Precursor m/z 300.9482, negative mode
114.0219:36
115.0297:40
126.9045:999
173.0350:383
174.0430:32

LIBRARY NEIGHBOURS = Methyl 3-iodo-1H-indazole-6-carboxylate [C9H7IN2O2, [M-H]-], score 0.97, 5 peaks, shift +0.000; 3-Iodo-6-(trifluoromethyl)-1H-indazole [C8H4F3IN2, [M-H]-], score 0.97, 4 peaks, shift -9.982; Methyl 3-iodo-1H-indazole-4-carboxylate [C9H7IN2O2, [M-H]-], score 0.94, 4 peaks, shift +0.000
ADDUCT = [M-H]-
FORMULA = C9H7IN2O2
FRAGMENTS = 174.0430 C9H6N2O2-, 173.0350 C9H5N2O2-, 126.9045 I-, 115.0297 C7H3N2-, 114.0219 C7H2N2-
DIAGNOSTIC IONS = 126.9045 = iodide
GROUPS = ester, methoxy, benzene ring, pyrazole
SMILES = c1c(C(=O)OC)ccc2n[nH]c(I)c12
INSTRUMENT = Orbitrap ID-X
COLLISION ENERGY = 60% (normalized)
